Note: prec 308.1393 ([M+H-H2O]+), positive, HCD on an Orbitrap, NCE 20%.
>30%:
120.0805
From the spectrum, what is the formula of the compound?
C18H19N3O3
Product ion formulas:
120.0805 C8H10N+
What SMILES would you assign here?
Cn1cccc1C(O)CCNC(=O)c1cc(-c2ccccc2)on1
